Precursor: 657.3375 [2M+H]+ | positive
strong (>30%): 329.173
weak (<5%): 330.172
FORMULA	C16H20N6O2
FRAGMENTS	329.173 C16H21N6O2+
INSTRUMENT	Bruker timsTOF Pro 2
COLLISION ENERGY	20 eV
CCS	250.6
